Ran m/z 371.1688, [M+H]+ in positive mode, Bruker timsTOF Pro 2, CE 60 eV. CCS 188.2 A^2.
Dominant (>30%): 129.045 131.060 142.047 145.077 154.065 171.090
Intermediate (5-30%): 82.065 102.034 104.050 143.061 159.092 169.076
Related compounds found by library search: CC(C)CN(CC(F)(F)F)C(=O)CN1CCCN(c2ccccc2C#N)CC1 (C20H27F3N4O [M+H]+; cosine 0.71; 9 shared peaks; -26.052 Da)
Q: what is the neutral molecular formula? C20H20F2N4O
Unsaturation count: 12
Annotated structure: N#Cc1ccccc1N1CCCN(CC(=O)Nc2ccc(F)c(F)c2)CC1
